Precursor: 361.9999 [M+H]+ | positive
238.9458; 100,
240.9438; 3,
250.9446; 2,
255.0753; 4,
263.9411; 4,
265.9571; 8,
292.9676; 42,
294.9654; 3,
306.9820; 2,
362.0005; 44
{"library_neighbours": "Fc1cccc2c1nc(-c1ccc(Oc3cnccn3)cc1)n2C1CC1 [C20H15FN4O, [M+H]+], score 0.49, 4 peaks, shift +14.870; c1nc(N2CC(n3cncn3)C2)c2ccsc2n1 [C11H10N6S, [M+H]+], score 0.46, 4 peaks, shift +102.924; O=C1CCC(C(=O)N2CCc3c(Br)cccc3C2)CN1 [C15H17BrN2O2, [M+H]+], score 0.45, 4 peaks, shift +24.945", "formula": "C12H8BrN7O2", "fragments": "263.9411 C9H3BrN3O2+", "smiles": "Cn1cc(-c2noc(-c3cc(Br)cc4[nH]c(=O)[nH]c34)n2)nn1", "instrument": "Bruker timsTOF Pro 2", "collision_energy": "20 eV", "ccs": "180.6"}
